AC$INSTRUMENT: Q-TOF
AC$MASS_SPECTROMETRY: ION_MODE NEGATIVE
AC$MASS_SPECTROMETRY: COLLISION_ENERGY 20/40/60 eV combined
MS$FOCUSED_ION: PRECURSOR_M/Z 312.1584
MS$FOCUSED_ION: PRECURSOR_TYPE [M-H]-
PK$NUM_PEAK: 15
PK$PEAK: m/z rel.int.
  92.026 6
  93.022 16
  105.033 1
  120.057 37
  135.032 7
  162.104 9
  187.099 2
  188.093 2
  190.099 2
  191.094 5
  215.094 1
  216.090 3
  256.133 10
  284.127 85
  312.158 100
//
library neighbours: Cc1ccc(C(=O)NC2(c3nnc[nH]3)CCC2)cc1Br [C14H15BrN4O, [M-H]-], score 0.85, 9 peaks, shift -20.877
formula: C15H19N7O
fragments: 284.127 C13H14N7O-, 256.133 C12H14N7-, 135.032 C5H3N4O-, 120.057 C6H6N3-, 93.022 C3HN4-
rdbe: 10
smiles: O=C(NC1(c2nnc[nH]2)CCC1)c1ccnc(N2CCCC2)n1
